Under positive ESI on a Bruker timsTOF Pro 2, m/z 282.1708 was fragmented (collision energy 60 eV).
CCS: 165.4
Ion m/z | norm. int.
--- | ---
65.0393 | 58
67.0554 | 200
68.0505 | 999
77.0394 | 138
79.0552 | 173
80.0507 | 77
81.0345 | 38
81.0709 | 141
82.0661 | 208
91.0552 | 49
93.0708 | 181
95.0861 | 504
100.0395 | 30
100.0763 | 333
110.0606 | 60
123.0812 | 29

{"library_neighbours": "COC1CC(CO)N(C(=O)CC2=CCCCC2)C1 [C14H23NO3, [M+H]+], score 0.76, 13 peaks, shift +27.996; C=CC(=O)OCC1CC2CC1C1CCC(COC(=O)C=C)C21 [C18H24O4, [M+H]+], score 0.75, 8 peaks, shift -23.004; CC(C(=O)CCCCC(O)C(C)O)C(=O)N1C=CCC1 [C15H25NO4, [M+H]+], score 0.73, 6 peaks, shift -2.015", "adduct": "[M+H]+", "candidate_formulas": "C15H23NO4 (+2.9 ppm), C9H24N5O3P (+6.6 ppm), C10H21F2N5O2 (-10.0 ppm); 14 CHNOPSFCl formulas within 10 ppm", "formula": "C15H23NO4", "groups": "carboxylic acid, amide, methoxy, pyrrolidine", "smiles": "COC1CC(CC(=O)O)N(C(=O)CC2=CCCCC2)C1"}
